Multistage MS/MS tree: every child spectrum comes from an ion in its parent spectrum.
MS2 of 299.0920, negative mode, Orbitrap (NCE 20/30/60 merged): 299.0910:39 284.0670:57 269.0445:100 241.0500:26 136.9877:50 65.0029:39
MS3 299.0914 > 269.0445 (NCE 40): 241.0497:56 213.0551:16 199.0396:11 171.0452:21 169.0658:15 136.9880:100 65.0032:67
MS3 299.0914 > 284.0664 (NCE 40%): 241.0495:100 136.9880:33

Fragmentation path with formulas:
C17H15O5- -(C2H6)-> C15H9O5-
1. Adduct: [M-H]-
2. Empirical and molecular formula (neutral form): C17H16O5
3. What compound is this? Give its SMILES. COc1cc(O)c(O)c(OC)c1C(=O)C=Cc1ccccc1
